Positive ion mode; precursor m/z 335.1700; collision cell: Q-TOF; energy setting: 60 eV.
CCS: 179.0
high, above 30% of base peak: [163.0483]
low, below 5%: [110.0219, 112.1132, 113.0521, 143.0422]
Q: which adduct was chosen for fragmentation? [M+H]+. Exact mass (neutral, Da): 334.1617. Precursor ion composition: C14H22F3N4O2+. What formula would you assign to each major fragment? 163.0483 C6H6F3N2+. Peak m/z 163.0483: C6H6F3N2+. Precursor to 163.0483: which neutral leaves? C8H16N2O2. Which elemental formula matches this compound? C14H21F3N4O2. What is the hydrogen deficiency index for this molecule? 5. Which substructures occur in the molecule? urea, morpholine, imidazole, trifluoromethyl. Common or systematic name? 2-ethyl-6-methyl-N-{[1-(2,2,2-trifluoroethyl)-1H-imidazol-2-yl]methyl}morpholine-4-carboxamide. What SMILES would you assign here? CCC1CN(C(=O)NCc2nccn2CC(F)(F)F)CC(C)O1.
